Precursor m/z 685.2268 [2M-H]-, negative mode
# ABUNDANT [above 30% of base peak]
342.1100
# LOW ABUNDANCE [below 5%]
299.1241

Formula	C17H17N3O5
Fragments	342.1100 C17H16N3O5-
Instrument	Bruker timsTOF Pro 2
Collision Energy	20 eV
Ccs	252.0
